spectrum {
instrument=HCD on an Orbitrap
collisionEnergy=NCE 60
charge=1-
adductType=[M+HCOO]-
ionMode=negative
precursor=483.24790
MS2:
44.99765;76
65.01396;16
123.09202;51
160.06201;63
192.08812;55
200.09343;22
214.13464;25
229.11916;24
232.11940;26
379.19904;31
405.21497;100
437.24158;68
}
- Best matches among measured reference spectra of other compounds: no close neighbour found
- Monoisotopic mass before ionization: 438.2492
- What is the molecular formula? C22H30N8O2
- SMILES: COCCn1cnc2c(N3CC4CN(C(=O)c5cc(C(C)(C)C)[nH]n5)CC4C3)ncnc21
